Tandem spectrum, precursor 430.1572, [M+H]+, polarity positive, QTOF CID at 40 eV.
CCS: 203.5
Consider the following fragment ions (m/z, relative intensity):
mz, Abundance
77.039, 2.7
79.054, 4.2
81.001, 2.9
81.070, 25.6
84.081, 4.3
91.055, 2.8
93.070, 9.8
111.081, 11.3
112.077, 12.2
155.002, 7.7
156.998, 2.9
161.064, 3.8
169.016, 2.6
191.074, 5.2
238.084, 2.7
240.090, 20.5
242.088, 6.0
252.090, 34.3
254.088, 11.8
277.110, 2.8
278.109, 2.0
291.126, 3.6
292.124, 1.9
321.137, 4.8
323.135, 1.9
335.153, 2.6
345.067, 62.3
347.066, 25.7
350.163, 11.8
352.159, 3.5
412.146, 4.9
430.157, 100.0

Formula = C19H28ClN3O4S
Smiles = CS(=O)(=O)CC1(CNc2ncc(C(=O)N3CCCCC3)cc2Cl)CCOCC1
